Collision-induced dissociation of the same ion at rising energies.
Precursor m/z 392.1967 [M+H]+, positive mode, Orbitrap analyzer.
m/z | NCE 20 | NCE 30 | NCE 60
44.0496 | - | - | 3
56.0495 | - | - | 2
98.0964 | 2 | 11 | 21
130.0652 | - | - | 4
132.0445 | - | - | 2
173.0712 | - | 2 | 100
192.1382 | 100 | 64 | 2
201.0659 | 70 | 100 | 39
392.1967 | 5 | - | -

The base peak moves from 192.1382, C12H18NO+, at the lowest energy to 173.0712, C10H9N2O+, at the highest.
1. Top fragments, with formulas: 201.0659 C11H9N2O2+, 192.1382 C12H18NO+, 173.0712 C10H9N2O+, 98.0964 C6H12N+
2. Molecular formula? C23H25N3O3
3. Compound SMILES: O=C(CCc1nc2ccccc2c(=O)[nH]1)N1CCC(COc2ccccc2)CC1
